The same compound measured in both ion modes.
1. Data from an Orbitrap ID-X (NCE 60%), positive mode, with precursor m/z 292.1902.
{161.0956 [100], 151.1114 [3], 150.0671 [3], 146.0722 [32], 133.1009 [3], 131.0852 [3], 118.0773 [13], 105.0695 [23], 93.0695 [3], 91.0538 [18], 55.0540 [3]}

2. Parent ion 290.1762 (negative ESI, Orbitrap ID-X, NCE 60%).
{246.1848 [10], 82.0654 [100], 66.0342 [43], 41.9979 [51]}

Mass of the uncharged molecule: 291.1829 from 292.1902 as [M+H]+, 291.1835 from 290.1762 as [M-H]-.
formula: C17H25NO3
fragments: from the [M+H]+ precursor, 161.0956 C11H13O+, 146.0722 C10H10O+, 131.0852 C10H11+, 118.0773 C9H10+
smiles: CC(C)CC(NC(=O)c1ccc(C(C)(C)C)cc1)C(=O)O
